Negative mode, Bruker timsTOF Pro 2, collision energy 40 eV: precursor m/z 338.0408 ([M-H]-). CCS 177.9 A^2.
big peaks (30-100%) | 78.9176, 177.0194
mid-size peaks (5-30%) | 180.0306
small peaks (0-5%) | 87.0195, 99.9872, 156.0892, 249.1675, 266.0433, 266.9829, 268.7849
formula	C15H18BrNO3
fragments	78.9176 Br-
smiles	c1cccc(C(=O)N2CCCCC2CCC(=O)O)c1Br
name	3-[1-(2-bromobenzoyl)piperidin-2-yl]propanoic acid
